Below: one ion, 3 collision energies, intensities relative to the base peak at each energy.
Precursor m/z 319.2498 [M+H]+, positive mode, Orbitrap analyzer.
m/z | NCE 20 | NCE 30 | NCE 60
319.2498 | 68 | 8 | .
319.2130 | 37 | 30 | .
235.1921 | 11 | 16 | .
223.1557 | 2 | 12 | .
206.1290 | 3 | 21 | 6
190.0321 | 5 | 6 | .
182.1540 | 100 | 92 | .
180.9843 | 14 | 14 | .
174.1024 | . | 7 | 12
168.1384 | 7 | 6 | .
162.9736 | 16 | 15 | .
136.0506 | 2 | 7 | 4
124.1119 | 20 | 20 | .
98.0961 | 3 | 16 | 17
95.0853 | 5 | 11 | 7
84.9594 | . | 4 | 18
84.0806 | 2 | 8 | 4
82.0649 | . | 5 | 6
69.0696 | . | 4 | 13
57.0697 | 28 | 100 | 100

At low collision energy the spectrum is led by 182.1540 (C11H20NO+); at high energy, 57.0697 (C4H9+) takes over.
1. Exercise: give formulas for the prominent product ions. 235.1921 C13H23N4+, 223.1557 C11H19N4O+, 206.1290 C11H16N3O+, 182.1540 C11H20NO+, 174.1024 C10H12N3+, 124.1119 C8H14N+, 98.0961 C6H12N+, 69.0696 C5H9+
2. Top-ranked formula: C18H30N4O
3. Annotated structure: CC(C)(C)C(=O)N1CCCC(Cn2cc(C3CCCC3)nn2)C1
